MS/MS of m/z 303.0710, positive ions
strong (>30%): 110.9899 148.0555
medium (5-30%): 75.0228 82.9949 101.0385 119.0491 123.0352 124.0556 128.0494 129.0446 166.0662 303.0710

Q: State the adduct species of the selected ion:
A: [M+H]+
Q: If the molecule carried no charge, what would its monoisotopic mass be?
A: 302.0638
Q: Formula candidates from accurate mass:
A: C14H11FN4OS (-0.1 ppm), C8H19ClN4O2S2 (-0.2 ppm), C7H19N4O3PS2 (+0.3 ppm), C13H15FO5S (+4.3 ppm), C10H20Cl2N2O2S (+4.9 ppm); 30 CHNOPSFCl formulas within 5 ppm
Q: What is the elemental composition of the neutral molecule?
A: C14H11FN4OS
Q: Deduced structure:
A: O=C(NCc1cn(-c2ccc(F)cc2)nn1)c1cccs1
Q: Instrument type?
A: Orbitrap ID-X, MSn scans merged into one pseudo-MS2
Q: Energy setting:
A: NCE 20/30/40/60 merged
